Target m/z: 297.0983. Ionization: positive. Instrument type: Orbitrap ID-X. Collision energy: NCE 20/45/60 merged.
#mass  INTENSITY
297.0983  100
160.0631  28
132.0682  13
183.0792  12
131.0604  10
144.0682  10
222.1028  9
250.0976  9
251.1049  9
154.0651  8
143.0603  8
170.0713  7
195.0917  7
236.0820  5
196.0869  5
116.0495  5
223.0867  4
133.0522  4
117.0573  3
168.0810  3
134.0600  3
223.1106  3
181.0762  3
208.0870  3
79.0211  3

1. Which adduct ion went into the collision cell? [M+H]+
2. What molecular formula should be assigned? C15H12N4O3
3. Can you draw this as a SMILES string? Cc1cc([N+](=O)[O-])cnc1Oc1ccc(-n2cccn2)cc1
